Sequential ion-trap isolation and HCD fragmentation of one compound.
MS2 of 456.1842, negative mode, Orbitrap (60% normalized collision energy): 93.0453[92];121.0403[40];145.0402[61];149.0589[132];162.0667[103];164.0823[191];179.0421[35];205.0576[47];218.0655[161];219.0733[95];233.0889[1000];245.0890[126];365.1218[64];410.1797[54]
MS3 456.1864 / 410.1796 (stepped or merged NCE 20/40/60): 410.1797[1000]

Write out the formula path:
C23H24F2N5O3-, minus CH2O2 gives C22H22F2N5O-
adduct: [M+HCOO]-
formula: C22H23F2N5O
smiles: CN(C)C(=O)c1cccnc1N1CCC(c2ncc(-c3ccc(F)c(F)c3)[nH]2)CC1
